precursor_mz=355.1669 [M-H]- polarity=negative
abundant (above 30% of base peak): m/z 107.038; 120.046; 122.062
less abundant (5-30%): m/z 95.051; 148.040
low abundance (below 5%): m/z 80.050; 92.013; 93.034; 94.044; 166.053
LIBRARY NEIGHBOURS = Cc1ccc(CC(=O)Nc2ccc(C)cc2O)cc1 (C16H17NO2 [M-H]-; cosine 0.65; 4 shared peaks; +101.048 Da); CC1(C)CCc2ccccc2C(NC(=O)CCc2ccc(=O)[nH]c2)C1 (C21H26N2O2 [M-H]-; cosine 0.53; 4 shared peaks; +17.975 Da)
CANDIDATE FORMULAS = C13H24N8O2S (-0.3 ppm), C20H24N2O4 (+1.6 ppm), C18H26F2N2OS (+2.2 ppm); 60 CHNOPSFCl formulas within 10 ppm
FORMULA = C20H24N2O4
FRAGMENTS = 148.040 C8H6NO2-; 122.062 C7H8NO-; 120.046 C7H6NO-; 107.038 C6H5NO-; 93.034 C6H5O-
SMILES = [nH]1c(C)ccc(C(=O)OCC(=O)NCCc2c(C)cc(C)cc2C)c1=O
INSTRUMENT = Bruker timsTOF Pro 2
COLLISION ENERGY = 60 eV
CCS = 178.8
